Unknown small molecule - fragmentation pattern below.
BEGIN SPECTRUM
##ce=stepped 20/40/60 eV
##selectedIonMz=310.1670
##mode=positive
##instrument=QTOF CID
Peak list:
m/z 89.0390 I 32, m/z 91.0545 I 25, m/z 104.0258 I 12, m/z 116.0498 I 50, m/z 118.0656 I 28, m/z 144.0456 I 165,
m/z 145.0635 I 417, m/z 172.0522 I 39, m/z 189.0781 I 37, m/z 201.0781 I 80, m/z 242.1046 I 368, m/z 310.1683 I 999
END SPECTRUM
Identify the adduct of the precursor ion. [M+H]+
Chemical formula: C17H19N5O
Output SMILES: CC(C1CC1)N(CCC#N)C(=O)c1ccc(-n2ccnn2)cc1
